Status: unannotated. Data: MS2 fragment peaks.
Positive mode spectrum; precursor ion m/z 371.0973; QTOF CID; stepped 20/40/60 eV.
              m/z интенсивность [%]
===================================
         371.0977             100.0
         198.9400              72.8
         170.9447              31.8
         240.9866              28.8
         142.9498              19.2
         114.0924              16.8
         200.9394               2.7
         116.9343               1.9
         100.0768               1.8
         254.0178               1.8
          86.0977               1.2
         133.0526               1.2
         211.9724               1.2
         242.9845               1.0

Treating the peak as [M+H]+ leaves a neutral of 371.0973 - 1.0073 = 370.0900 Da.
Elemental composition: C16H23BrN2O3, +2.2 ppm, RDBE 6.
Going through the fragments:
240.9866 C10H10BrO2+, loss of C6H14N2O
198.9400 C7H4BrO2+, loss of C9H20N2O
170.9447 C6H4BrO+, loss of C10H20N2O2
142.9498 C5H4Br+, loss of C11H20N2O3
114.0924 C6H12NO+, loss of C10H12BrNO2
Fragment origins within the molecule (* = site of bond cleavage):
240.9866 *C(=O)c1cc(Br)cc(OC(C)C)c1
198.9400 *Oc1cc(Br)cc(C(*)=O)c1
170.9447 *Oc1cc(*)cc(Br)c1
114.0924 *CC1CN(C)CCO1
Answer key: 3-bromo-N-[(4-methylmorpholin-2-yl)methyl]-5-(propan-2-yloxy)benzamide (C16H23BrN2O3); SMILES C(=O)(NCC1CN(C)CCO1)c1cc(Br)cc(OC(C)C)c1
